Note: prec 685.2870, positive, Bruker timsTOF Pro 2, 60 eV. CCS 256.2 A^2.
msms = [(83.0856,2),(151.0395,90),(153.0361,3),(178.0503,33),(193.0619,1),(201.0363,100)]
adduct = [2M+H]+
neutral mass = 342.1391
formula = C16H20F2N2O4
fragments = 201.0363 C9H7F2O3+; 178.0503 C9H8NO3+
smiles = O=C(NCc1cc2c(cc1OC(F)F)OCO2)NC1CCCCC1
